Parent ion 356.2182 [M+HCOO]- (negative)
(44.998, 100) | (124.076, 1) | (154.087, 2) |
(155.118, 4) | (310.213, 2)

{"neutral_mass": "311.2209", "formula": "C16H29N3O3", "precursor_ion": "C17H30N3O5-", "smiles": "CNC(=O)C1CCC(NC(=O)NC2CCCCC2CO)CC1", "instrument": "Orbitrap ID-X", "collision_energy": "NCE 30"}
